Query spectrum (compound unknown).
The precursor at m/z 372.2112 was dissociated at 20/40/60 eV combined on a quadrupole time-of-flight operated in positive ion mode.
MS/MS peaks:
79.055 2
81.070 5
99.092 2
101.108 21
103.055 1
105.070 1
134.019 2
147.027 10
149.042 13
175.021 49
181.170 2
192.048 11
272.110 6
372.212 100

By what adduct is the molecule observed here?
[M+H]+
What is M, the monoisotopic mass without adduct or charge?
371.2031
Ion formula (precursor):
C21H30N3OS+
Assigned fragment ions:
175.021 C10H7OS+; 149.042 C9H9S+; 101.108 C5H13N2+
What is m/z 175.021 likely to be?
C10H7OS+
Name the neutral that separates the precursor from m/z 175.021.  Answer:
C11H23N3
Write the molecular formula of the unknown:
C21H29N3OS
Sum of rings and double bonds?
9
Which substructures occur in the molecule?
amide; tertiary amine; benzene ring; piperazine; thiophene
SMILES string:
Cc1cccc2cc(C(=O)NC3CCC(N4CCN(C)CC4)CC3)sc12
